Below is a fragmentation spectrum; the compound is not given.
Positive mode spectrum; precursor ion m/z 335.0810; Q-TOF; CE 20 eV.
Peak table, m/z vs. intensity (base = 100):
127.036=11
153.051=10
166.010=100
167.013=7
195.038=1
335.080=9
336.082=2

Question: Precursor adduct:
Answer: [M+H]+
Question: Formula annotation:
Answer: C17H10F4N2O
Question: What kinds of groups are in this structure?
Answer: amide, nitrile, benzene ring, aryl fluoride
Question: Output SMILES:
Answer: N#Cc1cc(F)c(C(=O)NC2CC2c2c(F)cccc2F)c(F)c1
